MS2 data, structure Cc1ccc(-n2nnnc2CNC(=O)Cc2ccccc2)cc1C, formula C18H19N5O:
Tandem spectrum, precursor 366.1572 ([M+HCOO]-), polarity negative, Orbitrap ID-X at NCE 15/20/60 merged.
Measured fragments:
mz,intensity,formula
42.009,15,
44.998,44,
145.076,38,
202.109,2,C10H12N5-
277.134,2,
320.152,100,C18H18N5O-
